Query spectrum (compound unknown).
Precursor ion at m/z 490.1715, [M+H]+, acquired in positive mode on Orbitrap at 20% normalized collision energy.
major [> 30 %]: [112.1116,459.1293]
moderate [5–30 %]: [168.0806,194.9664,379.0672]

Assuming [M+H]+, subtracting the adduct gives 490.1715 - 1.0073 = 489.1642 Da for the neutral.
158 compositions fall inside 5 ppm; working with C28H28ClN3OS (+0.1 ppm; RDBE 16).
With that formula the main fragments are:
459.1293 C27H24ClN2OS+, loss of methylamine (CH5N)
379.0672 C21H16ClN2OS+, loss of C7H13N
194.9664 C9H4ClOS+, loss of C19H25N3
168.0806 C12H10N+, loss of C16H19ClN2OS
112.1116 C7H14N+, loss of C21H15ClN2OS
Proposed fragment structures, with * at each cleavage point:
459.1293 *C1CCC(N(Cc2cccc(-c3ccncc3)c2)C(=O)c2sc3ccccc3c2Cl)CC1
379.0672 *N(Cc1cccc(-c2ccncc2)c1)C(=O)c1sc2ccccc2c1Cl
194.9664 *C(=O)c1sc2ccccc2c1Cl
168.0806 *Cc1cccc(-c2ccncc2)c1
Classification: Phenylpyridines
Formula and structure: C28H28ClN3OS; CNC1CCC(N(Cc2cccc(-c3ccncc3)c2)C(=O)c2sc3ccccc3c2Cl)CC1
Note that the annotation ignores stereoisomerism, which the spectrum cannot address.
